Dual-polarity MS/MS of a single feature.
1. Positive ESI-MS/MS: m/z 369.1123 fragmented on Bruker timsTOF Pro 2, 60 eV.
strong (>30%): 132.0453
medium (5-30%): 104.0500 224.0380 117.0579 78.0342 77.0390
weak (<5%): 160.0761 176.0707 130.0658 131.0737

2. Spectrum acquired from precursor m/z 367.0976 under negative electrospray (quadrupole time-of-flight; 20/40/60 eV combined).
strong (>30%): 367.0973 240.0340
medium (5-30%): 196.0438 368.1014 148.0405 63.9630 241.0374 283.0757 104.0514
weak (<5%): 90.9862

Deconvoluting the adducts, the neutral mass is 368.1050 from 369.1123 as [M+H]+; 368.1049 from 367.0976 as [M-H]-.
Candidate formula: C16H20N2O6S. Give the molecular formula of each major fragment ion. from the [M-H]- precursor, 283.0757 C12H15N2O4S-; 240.0340 C10H10NO4S-; 196.0438 C9H10NO2S-; 104.0514 C7H6N-; 63.9630 O2S-. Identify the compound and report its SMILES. O=C(O)CC1CN(C(=O)c2ccc(N3CCCS3(=O)=O)cc2)CCO1.
